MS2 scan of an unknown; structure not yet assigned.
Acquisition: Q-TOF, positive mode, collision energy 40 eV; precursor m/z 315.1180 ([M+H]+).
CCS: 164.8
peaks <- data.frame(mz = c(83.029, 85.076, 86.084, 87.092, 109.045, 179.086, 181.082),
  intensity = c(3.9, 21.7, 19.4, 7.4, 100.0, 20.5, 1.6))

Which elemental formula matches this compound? C14H19FN2O3S
Enter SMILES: CCS(=O)(=O)N1CCN(C(=O)Cc2ccccc2F)CC1
Name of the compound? 1-[4-(ethanesulfonyl)piperazin-1-yl]-2-(2-fluorophenyl)ethan-1-one
